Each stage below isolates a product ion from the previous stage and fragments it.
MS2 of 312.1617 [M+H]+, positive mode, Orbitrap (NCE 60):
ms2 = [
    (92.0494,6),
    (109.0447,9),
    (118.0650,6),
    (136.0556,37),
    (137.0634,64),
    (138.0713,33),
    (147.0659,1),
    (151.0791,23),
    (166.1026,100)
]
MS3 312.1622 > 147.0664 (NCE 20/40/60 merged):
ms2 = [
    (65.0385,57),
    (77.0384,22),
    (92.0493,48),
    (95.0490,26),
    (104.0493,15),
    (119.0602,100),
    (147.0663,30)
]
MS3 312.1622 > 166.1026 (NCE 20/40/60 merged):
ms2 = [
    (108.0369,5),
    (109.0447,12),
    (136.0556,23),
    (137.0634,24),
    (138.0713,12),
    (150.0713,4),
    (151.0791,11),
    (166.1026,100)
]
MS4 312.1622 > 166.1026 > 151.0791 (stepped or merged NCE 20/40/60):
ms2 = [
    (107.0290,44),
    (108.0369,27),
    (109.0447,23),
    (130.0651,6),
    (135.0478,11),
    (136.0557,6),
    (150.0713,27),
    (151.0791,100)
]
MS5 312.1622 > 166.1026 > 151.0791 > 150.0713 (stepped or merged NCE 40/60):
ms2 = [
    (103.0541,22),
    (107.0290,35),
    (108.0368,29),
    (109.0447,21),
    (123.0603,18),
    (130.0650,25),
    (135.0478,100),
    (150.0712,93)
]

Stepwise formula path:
C17H19FN5+ -(C10H12FN)-> C7H7N4+
C17H19FN5+ -(C7H6N4)-> C10H13FN+ -(CH3)-> C9H10FN+ -(H)-> C9H9FN+
{"formula": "C17H18FN5", "smiles": "CCc1cc(NC(C)c2nnnn2-c2ccccc2)ccc1F"}
